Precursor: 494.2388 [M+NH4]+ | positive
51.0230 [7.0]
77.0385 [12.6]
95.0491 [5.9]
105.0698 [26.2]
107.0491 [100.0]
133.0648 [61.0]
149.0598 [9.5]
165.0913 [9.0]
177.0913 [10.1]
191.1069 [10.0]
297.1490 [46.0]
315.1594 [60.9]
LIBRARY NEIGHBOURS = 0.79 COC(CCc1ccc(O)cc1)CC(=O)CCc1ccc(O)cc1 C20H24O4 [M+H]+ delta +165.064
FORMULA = C25H32O9
FRAGMENTS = 315.1594 C19H23O4+; 297.1490 C19H21O3+; 191.1069 C12H15O2+; 177.0913 C11H13O2+; 133.0648 C9H9O+; 107.0491 C7H7O+; 105.0698 C8H9+; 77.0385 C6H5+
DIAGNOSTIC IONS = 107.0491 = hydroxybenzyl; 77.0385 = phenyl
SMILES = O=C(CCc1ccc(O)cc1)CC(CCc1ccc(O)cc1)OC1OC(CO)C(O)C(O)C1O
NAME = 1,7-bis(4-hydroxyphenyl)-5-[(2R,3R,4S,5S,6R)-3,4,5-trihydroxy-6-(hydroxymethyl)oxan-2-yl]oxyheptan-3-one
MAIN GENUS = Betula
INSTRUMENT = Orbitrap ID-X, MSn scans merged into one pseudo-MS2
COLLISION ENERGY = stepped or merged NCE 15/20/40/60
